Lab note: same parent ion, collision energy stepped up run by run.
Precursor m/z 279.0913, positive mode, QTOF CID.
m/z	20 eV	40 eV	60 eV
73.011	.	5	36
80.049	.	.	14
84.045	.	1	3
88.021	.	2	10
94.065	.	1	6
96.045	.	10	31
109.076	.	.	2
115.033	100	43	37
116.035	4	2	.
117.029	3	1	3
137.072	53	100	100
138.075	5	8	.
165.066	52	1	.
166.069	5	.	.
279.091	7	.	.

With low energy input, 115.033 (C4H7N2S+) is the prominent product ion; with high energy input, 137.072 (C7H9N2O+) is.
Q: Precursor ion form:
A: [M+H]+
Q: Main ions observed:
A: 165.066 C8H9N2O2+, 137.072 C7H9N2O+, 115.033 C4H7N2S+
Q: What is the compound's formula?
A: C12H14N4O2S
Q: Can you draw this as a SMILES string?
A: Cc1nc(C)c(CC(=O)Nc2ncc(C)s2)c(=O)[nH]1
Q: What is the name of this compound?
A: 2-(2,4-dimethyl-6-oxo-1,6-dihydropyrimidin-5-yl)-N-(5-methyl-1,3-thiazol-2-yl)acetamide
